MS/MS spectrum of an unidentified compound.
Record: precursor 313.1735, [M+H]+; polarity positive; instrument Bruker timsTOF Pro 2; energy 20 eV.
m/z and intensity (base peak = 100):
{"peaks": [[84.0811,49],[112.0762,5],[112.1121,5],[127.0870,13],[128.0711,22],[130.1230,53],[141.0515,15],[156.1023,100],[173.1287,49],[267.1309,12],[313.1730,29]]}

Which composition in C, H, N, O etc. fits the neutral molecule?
C16H22F2N2O2
Give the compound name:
N-[1-(3,4-difluorophenyl)ethyl]-3-ethoxypiperidine-1-carboxamide
What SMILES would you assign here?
c1(F)cc(C(C)NC(=O)N2CCCC(OCC)C2)ccc1F
